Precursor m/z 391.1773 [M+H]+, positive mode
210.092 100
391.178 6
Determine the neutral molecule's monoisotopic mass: 390.1692. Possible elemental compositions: C19H29ClF2N2S (-2.0 ppm), C22H22N4O3 (+2.1 ppm), C18H28ClFN2O4 (-5.5 ppm), C13H29F2N4O3PS (+8.8 ppm); 109 CHNOPSFCl formulas within 10 ppm. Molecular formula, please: C22H22N4O3. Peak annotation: 210.092 C14H12NO+. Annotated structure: CCN(C(=O)c1cc2n(n1)CCO2)C(c1cccnc1)c1ccc2c(c1)CCO2. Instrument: Bruker timsTOF Pro 2. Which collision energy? 20 eV. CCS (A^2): 202.2.
